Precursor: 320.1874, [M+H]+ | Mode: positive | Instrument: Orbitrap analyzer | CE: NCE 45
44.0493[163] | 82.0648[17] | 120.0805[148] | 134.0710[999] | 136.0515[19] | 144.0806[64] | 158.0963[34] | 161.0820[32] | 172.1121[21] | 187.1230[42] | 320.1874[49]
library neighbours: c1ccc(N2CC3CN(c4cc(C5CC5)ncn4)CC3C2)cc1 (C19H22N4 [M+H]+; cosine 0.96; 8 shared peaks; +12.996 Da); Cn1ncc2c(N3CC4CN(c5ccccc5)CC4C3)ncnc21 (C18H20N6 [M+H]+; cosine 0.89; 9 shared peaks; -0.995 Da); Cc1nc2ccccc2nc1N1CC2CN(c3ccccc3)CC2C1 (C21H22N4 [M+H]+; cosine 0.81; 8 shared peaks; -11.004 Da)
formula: C19H21N5
smiles: c1ccc2ccnc(N3CCN(c4cc(C)nc(C)n4)CC3)c2c1
